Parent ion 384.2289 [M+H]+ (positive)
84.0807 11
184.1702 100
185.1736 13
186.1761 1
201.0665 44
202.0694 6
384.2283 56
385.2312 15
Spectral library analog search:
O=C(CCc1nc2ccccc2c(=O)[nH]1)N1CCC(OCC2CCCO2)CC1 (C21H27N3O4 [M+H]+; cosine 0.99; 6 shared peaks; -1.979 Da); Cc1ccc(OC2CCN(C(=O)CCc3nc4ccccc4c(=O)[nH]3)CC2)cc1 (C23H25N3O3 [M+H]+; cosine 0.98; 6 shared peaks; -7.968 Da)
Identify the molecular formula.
C22H29N3O3
Give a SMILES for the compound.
O=C(CCc1nc2ccccc2c(=O)[nH]1)N1CCC(OC2CCCCC2)CC1
Instrument:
Bruker timsTOF Pro 2
Energy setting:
20 eV
Collision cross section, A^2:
203.6
